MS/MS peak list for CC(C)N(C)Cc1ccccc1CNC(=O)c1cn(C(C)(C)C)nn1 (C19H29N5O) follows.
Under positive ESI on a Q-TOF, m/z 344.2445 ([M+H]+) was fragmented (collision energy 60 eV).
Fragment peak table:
70.0294 (4)
77.0393 (4)
79.0550 (2)
91.0550 (19)
93.0706 (5)
96.0199 (20)
103.0550 (4)
105.0705 (21)
115.0548 (11)
117.0587 (25)
118.0656 (100)
119.0498 (3)
120.0815 (10)
130.0657 (7)
132.0813 (6)
142.0658 (3)
146.0604 (6)
